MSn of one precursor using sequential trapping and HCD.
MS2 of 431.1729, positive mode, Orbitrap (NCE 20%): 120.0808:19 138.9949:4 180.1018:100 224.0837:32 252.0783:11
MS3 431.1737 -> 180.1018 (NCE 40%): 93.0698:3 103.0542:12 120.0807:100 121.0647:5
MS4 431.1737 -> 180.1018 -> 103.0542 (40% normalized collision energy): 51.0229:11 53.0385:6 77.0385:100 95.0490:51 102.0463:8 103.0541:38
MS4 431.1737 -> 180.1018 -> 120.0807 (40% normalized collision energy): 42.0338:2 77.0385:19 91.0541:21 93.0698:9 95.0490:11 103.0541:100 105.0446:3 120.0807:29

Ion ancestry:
C23H28ClN2O4+ -(C13H14ClNO2)-> C10H14NO2+ -(C2H7NO2)-> C8H7+
C23H28ClN2O4+ -(C13H14ClNO2)-> C10H14NO2+ -(C2H4O2)-> C8H10N+
1. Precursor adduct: [M+H]+
2. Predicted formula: C23H27ClN2O4
3. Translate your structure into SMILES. COC(=O)C(Cc1ccccc1)NC(=O)C(CC(C)C)NC(=O)c1ccc(Cl)cc1
4. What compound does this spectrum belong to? methyl N-((4-chlorophenyl)carbonyl)leucylphenylalaninate
